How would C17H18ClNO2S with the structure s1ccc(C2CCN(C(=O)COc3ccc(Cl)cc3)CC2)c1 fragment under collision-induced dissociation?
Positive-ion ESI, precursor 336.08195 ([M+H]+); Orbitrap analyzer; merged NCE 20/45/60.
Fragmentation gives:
Mz 44.04930 Int 5
Mz 56.04922 Int 8
Mz 57.05704 Int 9
Mz 70.06481 Int 4
Mz 84.08047 Int 6
Mz 86.05970 Int 5
Mz 91.05392 Int 5
Mz 97.01034 Int 4
Mz 123.02600 Int 11
Mz 124.03386 Int 39
Mz 135.02609 Int 6
Mz 141.01000 Int 9
Mz 150.04961 Int 6
Mz 152.05269 Int 13
Mz 168.08421 Int 13
Mz 180.08420 Int 4
Mz 194.06344 Int 7
Mz 209.08738 Int 6
Mz 336.08239 Int 100
